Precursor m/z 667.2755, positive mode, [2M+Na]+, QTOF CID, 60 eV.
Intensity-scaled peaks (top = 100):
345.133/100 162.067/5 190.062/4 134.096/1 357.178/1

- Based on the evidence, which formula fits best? C18H18N4O2
- Annotate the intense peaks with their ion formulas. 345.133 C18H18N4NaO2+, 190.062 C9H8N3O2+, 162.067 C8H8N3O+
- Please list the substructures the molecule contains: amide, nitrile, benzene ring
- Annotated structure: C1(C)Cc2ccccc2N1C(=O)Cn1nc(C)c(C)c(C#N)c1=O
- State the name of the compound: 5,6-dimethyl-2-[2-(2-methyl-2,3-dihydro-1H-indol-1-yl)-2-oxoethyl]-3-oxo-2,3-dihydropyridazine-4-carbonitrile
